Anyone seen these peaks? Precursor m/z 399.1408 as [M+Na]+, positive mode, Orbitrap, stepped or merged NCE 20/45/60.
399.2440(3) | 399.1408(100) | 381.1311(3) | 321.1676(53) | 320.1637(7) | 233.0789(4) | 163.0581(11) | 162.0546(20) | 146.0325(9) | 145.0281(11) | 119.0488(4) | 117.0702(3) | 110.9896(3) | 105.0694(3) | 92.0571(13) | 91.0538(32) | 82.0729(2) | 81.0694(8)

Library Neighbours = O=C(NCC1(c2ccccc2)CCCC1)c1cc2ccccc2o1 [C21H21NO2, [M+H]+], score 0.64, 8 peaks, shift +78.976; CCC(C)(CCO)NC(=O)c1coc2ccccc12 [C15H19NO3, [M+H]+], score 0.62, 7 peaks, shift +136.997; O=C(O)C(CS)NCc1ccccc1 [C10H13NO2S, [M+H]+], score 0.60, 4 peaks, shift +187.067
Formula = C20H24O7
Smiles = C(O)(c1ccc(OC)c(OC)c1)C(Oc1ccccc1OC)C(=O)OCC
